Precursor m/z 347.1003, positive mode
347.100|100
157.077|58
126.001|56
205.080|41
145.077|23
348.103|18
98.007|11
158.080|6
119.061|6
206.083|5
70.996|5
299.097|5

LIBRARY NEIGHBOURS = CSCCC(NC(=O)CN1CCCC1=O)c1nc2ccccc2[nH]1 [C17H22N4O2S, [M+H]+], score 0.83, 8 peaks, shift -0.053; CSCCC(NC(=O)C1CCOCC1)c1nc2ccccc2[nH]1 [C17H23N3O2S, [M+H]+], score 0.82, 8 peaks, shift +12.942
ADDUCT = [M+H]+
CANDIDATE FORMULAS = C20H17ClF2O (-1.7 ppm), C16H18N4OS2 (+2.4 ppm), C13H14ClF3N6 (+2.8 ppm), C14H22Cl2F2O3 (+4.7 ppm); 100 CHNOPSFCl formulas within 10 ppm
FORMULA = C16H18N4OS2
SMILES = CSCCC(NC(=O)c1scnc1C)c1nc2ccccc2[nH]1
INSTRUMENT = Bruker timsTOF Pro 2
COLLISION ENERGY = stepped 20/40/60 eV
CCS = 184.0
